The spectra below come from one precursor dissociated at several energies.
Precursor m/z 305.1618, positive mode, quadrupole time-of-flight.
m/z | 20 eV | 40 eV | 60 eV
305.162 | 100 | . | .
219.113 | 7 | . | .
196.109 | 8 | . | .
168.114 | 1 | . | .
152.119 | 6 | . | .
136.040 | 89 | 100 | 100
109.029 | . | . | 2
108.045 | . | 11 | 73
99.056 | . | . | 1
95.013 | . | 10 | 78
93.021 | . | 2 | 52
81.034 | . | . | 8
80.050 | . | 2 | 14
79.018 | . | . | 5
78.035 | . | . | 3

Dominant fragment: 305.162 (C15H21N4O3+) at low energy, 136.040 (C7H6NO2+) at high energy.
adduct	[M+H]+
formula	C15H20N4O3
smiles	COc1ccc(C(=O)N2CCCC(N3CCNC3=O)C2)cn1
name	1-[1-(6-methoxypyridine-3-carbonyl)piperidin-3-yl]imidazolidin-2-one
